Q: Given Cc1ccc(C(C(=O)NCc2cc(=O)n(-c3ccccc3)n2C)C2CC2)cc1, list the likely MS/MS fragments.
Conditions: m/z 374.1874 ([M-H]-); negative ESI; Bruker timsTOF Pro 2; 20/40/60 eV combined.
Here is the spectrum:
92.051 286
109.041 222
117.046 107
136.028 231
145.103 98
185.071 475
202.098 817
228.077 223
229.086 829
255.150 999
281.128 125
374.187 842
CCS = 205.9
